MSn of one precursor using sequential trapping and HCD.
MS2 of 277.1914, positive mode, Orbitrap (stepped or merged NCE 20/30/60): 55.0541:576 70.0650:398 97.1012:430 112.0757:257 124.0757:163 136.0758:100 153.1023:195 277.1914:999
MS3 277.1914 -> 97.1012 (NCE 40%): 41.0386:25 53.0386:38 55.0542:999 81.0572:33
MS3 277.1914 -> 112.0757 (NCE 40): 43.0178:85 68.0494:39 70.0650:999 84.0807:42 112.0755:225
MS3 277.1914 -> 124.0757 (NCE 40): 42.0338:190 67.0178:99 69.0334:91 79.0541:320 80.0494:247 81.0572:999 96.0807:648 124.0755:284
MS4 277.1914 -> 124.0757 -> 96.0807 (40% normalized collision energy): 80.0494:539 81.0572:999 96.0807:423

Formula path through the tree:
C16H25N2O2+ -(C9H12N2O2)-> C7H13+
C16H25N2O2+ -(C10H15NO)-> C6H10NO+
C16H25N2O2+ -(C9H15NO)-> C7H10NO+ -(CO)-> C6H10N+
{"adduct": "[M+H]+", "formula": "C16H24N2O2", "smiles": "Cc1cc(C2CCCN2C(=O)C2CCCCCC2)on1"}
